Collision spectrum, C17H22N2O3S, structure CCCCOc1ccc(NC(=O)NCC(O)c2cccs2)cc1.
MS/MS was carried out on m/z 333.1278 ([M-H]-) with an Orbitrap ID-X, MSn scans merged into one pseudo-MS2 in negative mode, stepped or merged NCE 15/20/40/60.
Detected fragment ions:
- (41.9983,534)
- (56.9803,68)
- (82.9960,768)
- (84.0090,523)
- (107.0370,128)
- (140.0175,945)
- (168.0116,1000)
- (333.1268,47)
